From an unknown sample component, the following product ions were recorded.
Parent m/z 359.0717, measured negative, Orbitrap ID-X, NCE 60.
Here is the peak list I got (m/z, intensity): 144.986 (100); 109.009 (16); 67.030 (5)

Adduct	[M-H]-
Neutral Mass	360.0789
Fragments	67.030 C3H3N2-
Formula	C17H14ClFN4O2
Groups	amide; benzene ring; pyridine; imidazole; aryl fluoride; aryl chloride
Smiles	O=C(COc1ccc(F)cc1Cl)NCc1ccc(-n2ccnc2)nc1
